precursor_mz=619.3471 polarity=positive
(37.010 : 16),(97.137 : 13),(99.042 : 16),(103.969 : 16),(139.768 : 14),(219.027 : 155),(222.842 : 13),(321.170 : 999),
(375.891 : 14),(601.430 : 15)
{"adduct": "[2M+Na]+", "formula": "C17H22N4O", "rdbe": "9", "smiles": "CC(C(=O)N1CCc2cc(C(C)(C)C)ccc21)n1cncn1", "instrument": "Bruker timsTOF Pro 2", "collision_energy": "40 eV", "ccs": "244.1"}
